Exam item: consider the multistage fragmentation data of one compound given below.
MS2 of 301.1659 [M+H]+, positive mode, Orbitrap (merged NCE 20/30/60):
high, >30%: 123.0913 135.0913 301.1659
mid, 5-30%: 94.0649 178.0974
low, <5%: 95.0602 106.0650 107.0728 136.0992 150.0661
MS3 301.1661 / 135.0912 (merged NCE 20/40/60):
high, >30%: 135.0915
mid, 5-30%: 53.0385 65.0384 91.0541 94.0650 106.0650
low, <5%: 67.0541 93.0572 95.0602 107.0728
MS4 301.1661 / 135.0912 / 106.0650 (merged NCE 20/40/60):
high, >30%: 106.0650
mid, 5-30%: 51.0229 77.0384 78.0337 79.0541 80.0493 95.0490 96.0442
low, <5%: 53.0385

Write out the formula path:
C16H21N4O2+, minus C8H10N2O2 gives C8H11N2+, minus CH3N gives C7H8N+
{"formula": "C16H20N4O2", "smiles": "c1(CNC(=O)c2noc3c2CCCC3)c2c(nn1C)CCC2"}
